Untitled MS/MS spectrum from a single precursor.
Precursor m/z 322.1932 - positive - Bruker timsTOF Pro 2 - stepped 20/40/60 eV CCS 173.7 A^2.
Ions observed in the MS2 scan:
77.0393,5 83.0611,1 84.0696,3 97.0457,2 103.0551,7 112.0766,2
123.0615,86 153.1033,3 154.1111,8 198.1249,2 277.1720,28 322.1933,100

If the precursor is [M+H]+, then M = 322.1932 - 1.0073 = 321.1859 Da.
Note: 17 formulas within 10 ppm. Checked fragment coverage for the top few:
C10H24FN9S -0.1 ppm, 67%
C17H24FN3O2 +2.1 ppm, 100%
C10H21F2N9O +6.9 ppm, 96%
The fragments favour C17H24FN3O2 (+2.1 ppm; RDBE 7).
Consistent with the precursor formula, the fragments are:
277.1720 C16H22FN2O+, loss of formamide (or NH3 + CO) (CH3NO)
154.1111 C8H14N2O+, loss of C9H11FNO
123.0615 C8H8F+, loss of C9H17N3O2
84.0696 C4H8N2+, loss of C13H17FNO2
Likely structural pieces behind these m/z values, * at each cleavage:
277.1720 *C1(N2CCN(Cc3ccc(F)c(C)c3)CC2)CCOC1
154.1111 *N1CCN(C2(*)CCOC2)CC1
123.0615 *Cc1ccc(F)c(C)c1
84.0696 *N1CCN(*)CC1
The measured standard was 3-{4-[(4-fluoro-3-methylphenyl)methyl]piperazin-1-yl}oxolane-3-carboxamide (C17H24FN3O2), SMILES Cc1cc(CN2CCN(C3(C(N)=O)CCOC3)CC2)ccc1F.
